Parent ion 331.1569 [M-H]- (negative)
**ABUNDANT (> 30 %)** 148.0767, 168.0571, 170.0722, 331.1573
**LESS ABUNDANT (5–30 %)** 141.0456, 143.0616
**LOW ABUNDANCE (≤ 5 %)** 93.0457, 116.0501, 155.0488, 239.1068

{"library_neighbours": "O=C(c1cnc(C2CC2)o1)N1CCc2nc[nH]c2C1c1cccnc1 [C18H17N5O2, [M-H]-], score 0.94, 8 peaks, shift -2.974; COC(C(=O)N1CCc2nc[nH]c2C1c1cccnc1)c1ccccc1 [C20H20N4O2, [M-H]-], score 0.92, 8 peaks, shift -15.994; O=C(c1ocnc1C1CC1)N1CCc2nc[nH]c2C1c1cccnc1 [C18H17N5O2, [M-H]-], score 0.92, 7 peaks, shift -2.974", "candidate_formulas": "C17H29FOS2 (-0.6 ppm), C20H20N4O (+1.4 ppm), C10H18F2N10O (+2.6 ppm), C12H24N6O3S (+3.4 ppm); 42 CHNOPSFCl formulas within 10 ppm", "formula": "C20H20N4O", "fragments": "170.0722 C10H8N3-; 168.0571 C10H6N3-; 148.0767 C9H10NO-; 143.0616 C9H7N2-; 141.0456 C9H5N2-; 116.0501 C8H6N-; 93.0457 C5H5N2-", "smiles": "Cc1cc(C)cc(C(=O)N2CCc3nc[nH]c3C2c2cccnc2)c1", "instrument": "Bruker timsTOF Pro 2", "collision_energy": "stepped 20/40/60 eV", "ccs": "185.5"}
